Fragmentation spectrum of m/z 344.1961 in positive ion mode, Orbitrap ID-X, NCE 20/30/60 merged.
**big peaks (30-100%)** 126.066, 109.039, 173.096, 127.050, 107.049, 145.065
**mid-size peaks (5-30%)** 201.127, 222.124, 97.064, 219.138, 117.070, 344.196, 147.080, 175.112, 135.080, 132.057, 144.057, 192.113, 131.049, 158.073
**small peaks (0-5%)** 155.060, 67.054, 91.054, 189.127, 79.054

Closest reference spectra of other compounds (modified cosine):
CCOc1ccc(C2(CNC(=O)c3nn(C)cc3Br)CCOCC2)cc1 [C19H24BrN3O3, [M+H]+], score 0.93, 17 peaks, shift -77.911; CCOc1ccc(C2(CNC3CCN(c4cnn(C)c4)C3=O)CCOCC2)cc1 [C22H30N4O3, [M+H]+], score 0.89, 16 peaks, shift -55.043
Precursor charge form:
[M+H]+
Formula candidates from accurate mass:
C13H26N7O2P (+0.8 ppm), C14H25F4N3O2 (+1.6 ppm), C19H25N3O3 (-2.2 ppm), C12H22FN9O2 (+2.3 ppm), C12H30FN5OS2 (+3.6 ppm); 20 CHNOPSFCl formulas within 5 ppm
Give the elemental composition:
C19H25N3O3
Inferred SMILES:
CCOc1ccc(C2(CNC(=O)c3ccn(C)n3)CCOCC2)cc1
